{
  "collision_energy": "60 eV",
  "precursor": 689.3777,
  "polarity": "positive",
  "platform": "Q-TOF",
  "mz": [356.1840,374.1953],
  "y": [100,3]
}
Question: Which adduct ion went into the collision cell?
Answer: [2M+Na]+
Question: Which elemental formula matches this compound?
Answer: C19H27NO4
Question: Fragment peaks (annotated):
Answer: 356.1840 C19H27NNaO4+
